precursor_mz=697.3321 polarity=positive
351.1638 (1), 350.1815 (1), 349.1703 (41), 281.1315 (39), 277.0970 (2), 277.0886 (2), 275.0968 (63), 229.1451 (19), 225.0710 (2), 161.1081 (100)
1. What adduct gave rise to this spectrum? [2M+H]+
2. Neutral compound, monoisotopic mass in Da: 348.1620
3. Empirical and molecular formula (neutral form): C17H24N4O2S
4. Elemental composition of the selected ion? C34H49N8O4S2+
5. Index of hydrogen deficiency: 8
6. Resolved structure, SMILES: CC(C)(C)S(=O)(=O)c1ccc(N2CCC(n3ccnc3)CC2)cn1
7. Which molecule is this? 5-[4-(1H-imidazol-1-yl)piperidin-1-yl]-2-(2-methylpropane-2-sulfonyl)pyridine
8. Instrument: Bruker timsTOF Pro 2
9. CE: 60 eV
10. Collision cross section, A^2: 250.2
